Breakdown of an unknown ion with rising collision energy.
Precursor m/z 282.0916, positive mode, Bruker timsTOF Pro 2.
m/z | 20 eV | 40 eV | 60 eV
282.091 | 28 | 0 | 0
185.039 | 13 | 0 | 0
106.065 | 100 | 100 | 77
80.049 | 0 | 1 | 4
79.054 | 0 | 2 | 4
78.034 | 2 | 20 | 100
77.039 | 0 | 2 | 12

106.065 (C7H8N+) rules the low-energy spectrum, and 78.034 (C5H4N+) rules the high-energy one.
Which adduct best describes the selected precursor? [M+H]+. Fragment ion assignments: 185.039 C7H9N2O2S+, 106.065 C7H8N+, 78.034 C5H4N+, 77.039 C6H5+. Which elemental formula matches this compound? C12H15N3O3S. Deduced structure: O=S(=O)(NC(C)c1ccccn1)c1c(C)noc1C.
